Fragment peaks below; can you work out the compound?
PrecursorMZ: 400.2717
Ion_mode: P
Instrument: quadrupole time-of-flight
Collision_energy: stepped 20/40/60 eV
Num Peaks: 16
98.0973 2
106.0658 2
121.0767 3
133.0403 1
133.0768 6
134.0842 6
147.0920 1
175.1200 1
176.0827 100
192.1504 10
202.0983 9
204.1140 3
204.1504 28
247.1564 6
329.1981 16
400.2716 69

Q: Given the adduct [M+H]+, what is the neutral mass? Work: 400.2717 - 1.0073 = 399.2644 Da.
Mass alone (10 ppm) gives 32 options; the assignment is C22H33N5O2, error +2.5 ppm, RDBE 9.
Taking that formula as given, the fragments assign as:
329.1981 C18H25N4O2+, loss of C4H9N
204.1504 C12H18N3+, loss of C10H16N2O2
202.0983 C11H12N3O+, loss of C11H22N2O
192.1504 C11H18N3+, loss of C11H16N2O2
176.0827 C9H10N3O+, loss of C13H24N2O
This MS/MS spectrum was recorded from CCN1CCN(c2ccc(CNC(=O)N3CC4(CCC4)C4COCC43)cn2)CC1, which has the formula C22H33N5O2.
